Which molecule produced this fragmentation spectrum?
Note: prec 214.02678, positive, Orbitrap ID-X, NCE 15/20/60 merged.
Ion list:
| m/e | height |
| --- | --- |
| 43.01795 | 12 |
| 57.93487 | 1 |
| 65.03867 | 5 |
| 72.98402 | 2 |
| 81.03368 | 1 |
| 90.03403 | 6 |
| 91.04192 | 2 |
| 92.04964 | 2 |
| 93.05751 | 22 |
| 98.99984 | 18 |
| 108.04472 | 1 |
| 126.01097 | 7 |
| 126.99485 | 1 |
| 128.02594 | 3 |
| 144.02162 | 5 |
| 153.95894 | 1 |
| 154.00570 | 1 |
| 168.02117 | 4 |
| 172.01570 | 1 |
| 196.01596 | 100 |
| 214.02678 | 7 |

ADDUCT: [M+H]+
FORMULA: C9H8ClNO3
SMILES: CC(=O)Nc1ccc(Cl)c(C(=O)O)c1
NAME: 5-acetamido-2-chlorobenzoic acid
